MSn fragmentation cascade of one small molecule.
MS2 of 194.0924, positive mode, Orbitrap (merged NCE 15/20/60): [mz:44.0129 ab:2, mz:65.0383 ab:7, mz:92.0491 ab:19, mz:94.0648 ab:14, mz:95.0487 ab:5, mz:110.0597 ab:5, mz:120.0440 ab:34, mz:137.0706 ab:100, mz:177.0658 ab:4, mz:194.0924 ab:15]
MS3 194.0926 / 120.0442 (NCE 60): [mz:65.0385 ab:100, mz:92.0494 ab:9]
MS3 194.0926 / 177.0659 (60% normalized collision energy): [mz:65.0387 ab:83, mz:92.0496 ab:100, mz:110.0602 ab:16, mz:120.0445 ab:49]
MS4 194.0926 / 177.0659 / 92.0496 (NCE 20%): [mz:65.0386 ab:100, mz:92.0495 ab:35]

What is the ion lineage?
C9H12N3O2+, minus C2H6N2O gives C7H6NO+
C9H12N3O2+, minus H3N gives C9H9N2O2+, minus C3H3NO2 gives C6H6N+
ADDUCT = [M+H]+
FORMULA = C9H11N3O2
SMILES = NCC(=O)Nc1ccc(C(N)=O)cc1
NAME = 4-(2-aminoacetamido)benzamide
